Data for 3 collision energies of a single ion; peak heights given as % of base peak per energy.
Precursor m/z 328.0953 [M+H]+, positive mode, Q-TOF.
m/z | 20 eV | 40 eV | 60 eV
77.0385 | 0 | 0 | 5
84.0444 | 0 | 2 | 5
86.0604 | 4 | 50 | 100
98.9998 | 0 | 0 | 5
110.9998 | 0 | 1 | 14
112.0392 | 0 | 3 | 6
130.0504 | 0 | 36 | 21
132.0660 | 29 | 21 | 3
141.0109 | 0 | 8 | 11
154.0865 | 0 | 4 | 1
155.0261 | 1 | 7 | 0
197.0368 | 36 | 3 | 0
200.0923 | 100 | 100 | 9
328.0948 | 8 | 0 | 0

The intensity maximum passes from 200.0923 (C9H14NO4+) at low energy to 86.0604 (C4H8NO+) at high energy.
FORMULA	C15H18ClNO5
SMILES	O=C(O)C1COCCN1C(=O)CCCOc1ccccc1Cl
